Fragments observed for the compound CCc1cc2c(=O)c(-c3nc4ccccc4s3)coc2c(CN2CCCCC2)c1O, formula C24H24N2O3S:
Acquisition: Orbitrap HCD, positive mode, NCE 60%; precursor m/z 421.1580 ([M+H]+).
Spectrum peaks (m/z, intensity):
86.096 100
336.068 23
160.021 20
177.055 7
58.065 5
308.074 5
105.070 5
69.070 4
